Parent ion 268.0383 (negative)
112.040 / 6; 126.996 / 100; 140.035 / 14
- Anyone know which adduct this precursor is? [M-H]-
- Monoisotopic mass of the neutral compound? 269.0455
- What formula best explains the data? C12H12ClNO4
- Calculated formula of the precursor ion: C12H11ClNO4-
- Major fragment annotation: 140.035 C6H6NO3-, 126.996 C6H4ClO-, 112.040 C5H6NO2-
- What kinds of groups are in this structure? carboxylic acid; amide; benzene ring; aryl chloride
- Annotated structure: c1(Cl)ccccc1OCC(=O)NC1(C(=O)O)CC1
- Instrument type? Bruker timsTOF Pro 2
- Collision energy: stepped 20/40/60 eV
- CCS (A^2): 161.7
